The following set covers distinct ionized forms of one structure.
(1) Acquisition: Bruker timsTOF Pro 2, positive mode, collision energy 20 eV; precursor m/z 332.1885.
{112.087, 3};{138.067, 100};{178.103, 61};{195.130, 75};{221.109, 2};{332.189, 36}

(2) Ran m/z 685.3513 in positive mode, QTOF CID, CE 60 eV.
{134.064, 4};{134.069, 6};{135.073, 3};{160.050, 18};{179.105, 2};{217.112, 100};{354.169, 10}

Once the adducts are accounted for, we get 331.1812 from 332.1885 as [M+H]+, 331.1810 from 685.3513 as [2M+Na]+.
What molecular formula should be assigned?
C17H22FN5O
Assign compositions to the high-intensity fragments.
from the [2M+Na]+ precursor, 217.112 C11H15FN2Na+, 160.050 C8H6N3O+, 134.069 C5H9N3Na+
Molecular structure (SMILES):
Cc1cc(NC(=O)NC2CCCN(c3ccccc3F)C2)nn1C
Structure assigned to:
3-(1,5-dimethyl-1H-pyrazol-3-yl)-1-[1-(2-fluorophenyl)piperidin-3-yl]urea
